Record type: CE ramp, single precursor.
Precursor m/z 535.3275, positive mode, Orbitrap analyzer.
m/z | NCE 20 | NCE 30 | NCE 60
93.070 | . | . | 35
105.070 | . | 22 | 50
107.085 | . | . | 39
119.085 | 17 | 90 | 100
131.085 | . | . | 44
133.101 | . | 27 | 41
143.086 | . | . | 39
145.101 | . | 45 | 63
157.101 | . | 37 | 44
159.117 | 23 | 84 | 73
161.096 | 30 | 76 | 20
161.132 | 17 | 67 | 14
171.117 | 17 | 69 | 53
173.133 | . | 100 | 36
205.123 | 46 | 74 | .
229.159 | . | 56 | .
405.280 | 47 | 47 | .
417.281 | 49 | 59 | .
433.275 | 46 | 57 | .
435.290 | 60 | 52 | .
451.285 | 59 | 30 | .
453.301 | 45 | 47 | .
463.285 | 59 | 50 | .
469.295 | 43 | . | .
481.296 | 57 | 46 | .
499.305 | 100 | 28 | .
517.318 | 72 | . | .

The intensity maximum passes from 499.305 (C30H43O6+) at low energy to 119.085 (C9H11+) at high energy.
{"adduct": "[M+H]+", "formula": "C30H46O8", "smiles": "CC1(CO)CC(O)C2(C(=O)O)CCC34CC3(C=CC3C5(C)C(O)C(O)C(O)C(C)(CO)C5CCC34C)C2C1"}
